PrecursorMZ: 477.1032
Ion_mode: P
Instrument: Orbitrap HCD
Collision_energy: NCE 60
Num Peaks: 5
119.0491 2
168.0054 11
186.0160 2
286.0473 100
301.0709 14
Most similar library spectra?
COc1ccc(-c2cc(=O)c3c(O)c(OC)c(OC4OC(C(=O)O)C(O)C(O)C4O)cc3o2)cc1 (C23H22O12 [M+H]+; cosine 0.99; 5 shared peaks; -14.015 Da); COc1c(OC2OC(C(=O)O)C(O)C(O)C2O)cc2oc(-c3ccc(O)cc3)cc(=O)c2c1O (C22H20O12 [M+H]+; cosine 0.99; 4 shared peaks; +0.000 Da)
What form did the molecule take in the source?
[M+H]+
Formulas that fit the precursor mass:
C22H20O12 (+0.9 ppm), C14H21ClF3N6O5P (+1.6 ppm), C17H21ClF4N2O7 (-3.0 ppm), C12H18ClF4N10O2P (-3.6 ppm), C24H20N4O3S2 (-3.7 ppm); 233 CHNOPSFCl formulas within 5 ppm
What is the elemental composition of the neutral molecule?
C22H20O12
Assigned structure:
COc1c(OC2OC(C(=O)O)C(O)C(O)C2O)cc2oc(-c3ccccc3O)cc(=O)c2c1O
